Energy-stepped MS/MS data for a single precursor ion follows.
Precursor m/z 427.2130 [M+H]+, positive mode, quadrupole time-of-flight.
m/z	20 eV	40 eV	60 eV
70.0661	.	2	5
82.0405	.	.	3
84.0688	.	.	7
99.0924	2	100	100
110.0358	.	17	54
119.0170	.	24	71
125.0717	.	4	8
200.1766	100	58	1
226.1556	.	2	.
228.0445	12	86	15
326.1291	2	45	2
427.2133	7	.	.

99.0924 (C5H11N2+) becomes the base peak at high energy, while 200.1766 (C10H22N3O+) holds that role at low energy.
1. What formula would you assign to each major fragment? 326.1291 C13H20N5O3S+, 200.1766 C10H22N3O+, 119.0170 C4H7O2S+, 110.0358 C4H4N3O+, 99.0924 C5H11N2+
2. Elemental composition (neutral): C18H30N6O4S
3. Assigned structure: CCN(CC)C(=O)CN1CCN(C(=O)Nc2ccnn2C2CCS(=O)(=O)C2)CC1
